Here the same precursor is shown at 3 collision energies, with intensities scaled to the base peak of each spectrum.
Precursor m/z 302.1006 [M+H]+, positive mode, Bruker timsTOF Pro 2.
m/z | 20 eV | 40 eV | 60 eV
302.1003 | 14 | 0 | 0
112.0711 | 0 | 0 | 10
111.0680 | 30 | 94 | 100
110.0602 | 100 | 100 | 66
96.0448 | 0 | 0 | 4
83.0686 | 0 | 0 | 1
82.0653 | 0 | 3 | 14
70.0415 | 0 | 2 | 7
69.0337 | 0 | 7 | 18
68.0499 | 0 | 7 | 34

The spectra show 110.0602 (C6H8NO+) as the strongest signal at low energy, with 111.0680 (C6H9NO+) taking its place at high energy.
{"fragments": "111.0680 C6H9NO+; 110.0602 C6H8NO+; 82.0653 C5H8N+; 68.0499 C4H6N+", "formula": "C14H14F3NO3", "smiles": "Cc1nc(COc2ccc(OCC(F)(F)F)cc2)oc1C", "name": "4,5-dimethyl-2-{[4-(2,2,2-trifluoroethoxy)phenoxy]methyl}-1,3-oxazole"}
